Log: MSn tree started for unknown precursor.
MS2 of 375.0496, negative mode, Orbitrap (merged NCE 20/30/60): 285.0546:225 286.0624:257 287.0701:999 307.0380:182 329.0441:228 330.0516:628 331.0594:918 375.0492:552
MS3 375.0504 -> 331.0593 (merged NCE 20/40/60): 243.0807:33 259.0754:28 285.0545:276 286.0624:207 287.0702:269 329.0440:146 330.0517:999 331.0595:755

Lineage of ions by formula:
C21H11O7- -(CO2)-> C20H11O5-
adduct	[M-H]-
formula	C21H12O7
class	Organoheterocyclic compounds > Benzopyrans > 1-benzopyrans
smiles	O=C(O)c1ccc2c(c1)C(=O)OC21c2ccc(O)cc2Oc2cc(O)ccc21
name	5-Carboxyfluorescein
